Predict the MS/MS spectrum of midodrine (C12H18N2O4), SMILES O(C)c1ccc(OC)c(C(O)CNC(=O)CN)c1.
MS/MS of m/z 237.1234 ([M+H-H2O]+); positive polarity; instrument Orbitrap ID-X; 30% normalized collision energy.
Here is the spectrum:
192.1021 10 C11H14NO2+
180.1021 100 C10H14NO2+
165.0785 6 C9H11NO2+
161.0836 8 C10H11NO+
160.0756 4 C10H10NO+
151.0753 16 C9H11O2+
148.0757 25 C9H10NO+
133.0521 7 C8H7NO+
